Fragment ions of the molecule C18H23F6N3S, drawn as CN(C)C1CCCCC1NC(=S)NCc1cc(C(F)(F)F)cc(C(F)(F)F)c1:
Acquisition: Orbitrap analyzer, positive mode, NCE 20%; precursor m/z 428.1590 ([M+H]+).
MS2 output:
mz,RelativeIntensity,Annotation
98.0959,0.03,C6H12N+
126.1272,0.04,C8H16N+
143.1537,1.00,C8H19N2+
185.1101,0.05,C9H17N2S+
383.1008,0.39,C16H17F6N2S+
428.1587,0.57,C18H24F6N3S+
